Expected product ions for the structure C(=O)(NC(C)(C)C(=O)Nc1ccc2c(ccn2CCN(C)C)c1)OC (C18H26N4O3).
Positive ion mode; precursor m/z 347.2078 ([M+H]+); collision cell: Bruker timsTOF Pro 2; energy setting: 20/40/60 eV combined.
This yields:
(72.0818 : 30); (84.0453 : 5); (116.0712 : 57); (144.0676 : 4); (204.1504 : 100); (347.2085 : 28)
